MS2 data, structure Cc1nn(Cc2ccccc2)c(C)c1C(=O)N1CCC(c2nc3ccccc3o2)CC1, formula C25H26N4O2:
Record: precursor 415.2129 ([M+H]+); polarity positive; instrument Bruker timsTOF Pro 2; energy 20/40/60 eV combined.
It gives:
- TALL, >30%: 91.0553, 229.0982, 415.2137
- MEDIUM, 5-30%: 186.0923, 213.1033
- SHORT, <5%: 123.0566
CCS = 212.2
